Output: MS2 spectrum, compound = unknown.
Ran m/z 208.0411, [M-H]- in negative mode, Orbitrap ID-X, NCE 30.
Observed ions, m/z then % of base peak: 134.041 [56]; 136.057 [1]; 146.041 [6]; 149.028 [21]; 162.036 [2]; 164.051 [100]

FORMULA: C10H8FNO3
SMILES: O=C(O)CN1C(=O)Cc2cc(F)ccc21
